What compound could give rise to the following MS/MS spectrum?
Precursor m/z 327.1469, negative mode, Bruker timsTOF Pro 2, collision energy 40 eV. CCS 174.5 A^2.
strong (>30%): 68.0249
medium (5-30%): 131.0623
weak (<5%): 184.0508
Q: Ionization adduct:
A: [M-H]-
Q: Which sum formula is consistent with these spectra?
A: C17H20N4O3
Q: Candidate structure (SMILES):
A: CC1(C(=O)O)CCCN(C(=O)c2ccccc2Cn2cncn2)C1
Q: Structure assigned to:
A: 3-methyl-1-{2-[(1H-1,2,4-triazol-1-yl)methyl]benzoyl}piperidine-3-carboxylic acid
